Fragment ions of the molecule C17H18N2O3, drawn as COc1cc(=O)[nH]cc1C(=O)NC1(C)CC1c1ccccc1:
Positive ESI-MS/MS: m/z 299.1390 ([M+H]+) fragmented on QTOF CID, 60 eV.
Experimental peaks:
#1 (78.0348 28%)
#2 (91.0549 100%)
#3 (93.0219 29%)
#4 (94.0294 46%)
#5 (95.0374 31%)
#6 (96.0453 29%)
#7 (106.0294 31%)
#8 (108.0455 71%)
#9 (115.0550 27%)
#10 (124.0401 99%)
#11 (129.0707 23%)
#12 (137.0356 23%)
